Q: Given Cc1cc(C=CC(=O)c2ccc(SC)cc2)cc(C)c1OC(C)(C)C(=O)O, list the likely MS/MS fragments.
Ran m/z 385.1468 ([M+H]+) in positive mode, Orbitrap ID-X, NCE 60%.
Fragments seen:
mz,intensity,formula
44.979,4,CHS+
79.054,4,C6H7+
91.054,7,C7H7+
119.086,13,C9H11+
122.073,11,C8H10O+
123.026,7,C7H7S+
132.057,6,C9H8O+
141.037,4,
147.080,51,C10H11O+
151.021,100,C8H7OS+
175.076,68,C11H11O2+
177.037,14,C10H9OS+
